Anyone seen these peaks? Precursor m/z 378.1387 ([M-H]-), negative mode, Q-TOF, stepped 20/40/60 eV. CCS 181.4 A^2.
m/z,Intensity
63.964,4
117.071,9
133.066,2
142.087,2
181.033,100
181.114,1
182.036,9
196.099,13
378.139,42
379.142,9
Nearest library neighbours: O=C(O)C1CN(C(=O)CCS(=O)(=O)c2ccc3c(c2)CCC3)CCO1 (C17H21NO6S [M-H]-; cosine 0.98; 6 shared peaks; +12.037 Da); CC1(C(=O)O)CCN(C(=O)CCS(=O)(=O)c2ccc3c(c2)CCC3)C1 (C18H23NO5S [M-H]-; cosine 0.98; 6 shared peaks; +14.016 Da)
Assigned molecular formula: C19H25NO5S
Label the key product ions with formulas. 196.099 C10H14NO3-, 181.033 C9H9O2S-, 117.071 C9H9-
Structure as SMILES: CC1(C(=O)O)CCN(C(=O)CCS(=O)(=O)c2ccc3c(c2)CCC3)CC1
